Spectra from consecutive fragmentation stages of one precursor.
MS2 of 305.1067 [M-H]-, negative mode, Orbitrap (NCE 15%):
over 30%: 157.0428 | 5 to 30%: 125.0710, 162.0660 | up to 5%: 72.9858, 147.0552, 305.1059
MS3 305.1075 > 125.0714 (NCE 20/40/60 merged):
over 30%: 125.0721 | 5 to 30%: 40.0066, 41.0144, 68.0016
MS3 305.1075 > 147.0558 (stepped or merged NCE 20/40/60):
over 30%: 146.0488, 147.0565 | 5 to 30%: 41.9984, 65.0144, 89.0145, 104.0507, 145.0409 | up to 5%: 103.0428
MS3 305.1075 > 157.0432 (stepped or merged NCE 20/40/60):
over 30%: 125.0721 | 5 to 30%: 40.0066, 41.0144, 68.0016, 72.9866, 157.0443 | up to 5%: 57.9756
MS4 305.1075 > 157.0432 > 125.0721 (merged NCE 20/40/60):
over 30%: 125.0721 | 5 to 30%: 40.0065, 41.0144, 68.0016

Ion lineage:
C14H17N4O2S- -(C6H10N2OS)-> C8H7N2O-
C14H17N4O2S- -(C8H8N2O)-> C6H9N2OS- -(S)-> C6H9N2O-
FORMULA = C14H18N4O2S
SMILES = Cc1cc(C)n(NC(=S)NC(=O)CC(C)C)c(=O)c1C#N
